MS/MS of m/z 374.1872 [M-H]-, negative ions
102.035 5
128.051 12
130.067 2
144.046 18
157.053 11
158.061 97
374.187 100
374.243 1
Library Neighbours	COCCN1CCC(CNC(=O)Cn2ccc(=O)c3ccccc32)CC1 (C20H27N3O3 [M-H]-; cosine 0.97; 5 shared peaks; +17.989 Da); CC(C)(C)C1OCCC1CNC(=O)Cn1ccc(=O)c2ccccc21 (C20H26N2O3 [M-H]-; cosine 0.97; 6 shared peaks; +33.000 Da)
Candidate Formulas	C23H25N3O2 (-0.5 ppm), C16H30FN5S2 (+4.8 ppm), C20H29N3O2S (-9.5 ppm), C14H28F3N3O5 (-9.7 ppm); 57 CHNOPSFCl formulas within 10 ppm
Formula	C23H25N3O2
Fragments	158.061 C10H8NO-, 157.053 C10H7NO-, 144.046 C9H6NO-, 128.051 C9H6N-, 102.035 C7H4N-
Smiles	O=C(Cn1ccc(=O)c2ccccc21)NC1CCN(Cc2ccccc2)CC1
Instrument	Bruker timsTOF Pro 2
Collision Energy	20/40/60 eV combined
Ccs	209.6
